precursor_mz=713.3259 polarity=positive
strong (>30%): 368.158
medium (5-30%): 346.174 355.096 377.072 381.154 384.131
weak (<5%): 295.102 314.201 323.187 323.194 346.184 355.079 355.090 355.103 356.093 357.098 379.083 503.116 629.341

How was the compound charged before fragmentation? [2M+Na]+. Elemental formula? C18H23N3O4. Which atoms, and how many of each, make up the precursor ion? C36H46N6NaO8+. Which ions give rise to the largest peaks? 368.158 C18H23N3NaO4+. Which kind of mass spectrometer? Bruker timsTOF Pro 2. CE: 20 eV.
